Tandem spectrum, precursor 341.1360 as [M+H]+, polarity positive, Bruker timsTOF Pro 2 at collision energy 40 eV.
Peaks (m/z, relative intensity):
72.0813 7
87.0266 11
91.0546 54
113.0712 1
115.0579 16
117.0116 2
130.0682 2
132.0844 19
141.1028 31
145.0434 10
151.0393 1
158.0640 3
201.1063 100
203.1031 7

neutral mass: 340.1279
precursor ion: C16H25N2O2S2+
fragments: 201.1063 C9H17N2OS+, 141.1028 C7H13N2O+, 91.0546 C7H7+
diagnostic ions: 91.0546 = benzyl/tropylium
formula: C16H24N2O2S2
rdbe: 6
groups: urea, thioether, benzene ring
smiles: CC1(C)CN(C(=O)NCCS(=O)Cc2ccccc2)CCS1
